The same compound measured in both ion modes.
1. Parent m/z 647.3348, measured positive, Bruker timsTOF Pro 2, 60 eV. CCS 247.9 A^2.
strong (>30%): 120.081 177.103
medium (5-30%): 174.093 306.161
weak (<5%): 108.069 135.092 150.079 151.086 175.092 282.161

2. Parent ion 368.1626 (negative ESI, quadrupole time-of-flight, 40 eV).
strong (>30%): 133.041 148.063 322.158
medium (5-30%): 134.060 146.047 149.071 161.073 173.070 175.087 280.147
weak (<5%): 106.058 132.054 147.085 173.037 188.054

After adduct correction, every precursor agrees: 323.1638 from 647.3348 as [2M+H]+, 323.1644 from 368.1626 as [M+HCOO]-.
Which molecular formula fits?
C19H21N3O2
Fragment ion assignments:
from the [M+HCOO]- precursor, 322.158 C19H20N3O2-; 280.147 C17H18N3O-; 175.087 C10H11N2O-; 161.073 C9H9N2O-; 133.041 C7H5N2O-
Which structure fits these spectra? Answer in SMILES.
CC(=O)Nc1cccc(NC2CCN(c3ccc(C)cc3)C2=O)c1
What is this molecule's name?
N-(3-{[1-(4-methylphenyl)-2-oxopyrrolidin-3-yl]amino}phenyl)acetamide
